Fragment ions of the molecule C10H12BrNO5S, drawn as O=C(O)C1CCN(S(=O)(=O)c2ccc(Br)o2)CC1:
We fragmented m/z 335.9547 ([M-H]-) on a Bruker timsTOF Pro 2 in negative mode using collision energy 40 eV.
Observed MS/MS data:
78.919[100] [Br-]  120.045[2]  144.927[6] [C4H2BrO-]  148.077[6]  208.891[4] [C4H2BrO3S-]  212.041[5] [C9H10NO3S-]  223.902[8] [C4H3BrNO3S-]
Collision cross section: 166.0
